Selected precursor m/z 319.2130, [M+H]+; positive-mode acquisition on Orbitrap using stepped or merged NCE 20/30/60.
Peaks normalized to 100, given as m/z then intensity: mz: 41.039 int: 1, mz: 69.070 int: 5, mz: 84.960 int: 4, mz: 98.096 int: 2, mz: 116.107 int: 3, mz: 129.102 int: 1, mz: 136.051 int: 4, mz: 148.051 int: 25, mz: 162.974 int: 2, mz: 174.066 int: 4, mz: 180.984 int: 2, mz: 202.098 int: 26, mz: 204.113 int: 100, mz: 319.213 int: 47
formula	C17H26N4O2
smiles	CCC1(O)CCN(C(=O)Nc2ccc(N3CCCCC3)nc2)C1
